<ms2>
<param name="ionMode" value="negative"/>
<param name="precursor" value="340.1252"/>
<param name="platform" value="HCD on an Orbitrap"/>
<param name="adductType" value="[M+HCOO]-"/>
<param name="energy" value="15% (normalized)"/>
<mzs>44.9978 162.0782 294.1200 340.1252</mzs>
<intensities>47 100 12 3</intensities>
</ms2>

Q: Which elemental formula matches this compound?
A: C12H17N5O4
Q: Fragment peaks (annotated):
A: 294.1200 C12H16N5O4-; 162.0782 C7H8N5-
Q: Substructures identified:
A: alcohol, imidazole, pyrimidine
Q: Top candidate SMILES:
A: CCNc1ncnc2c1ncn2C1OC(CO)C(O)C1O
Q: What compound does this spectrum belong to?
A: n6-ethyladenosine
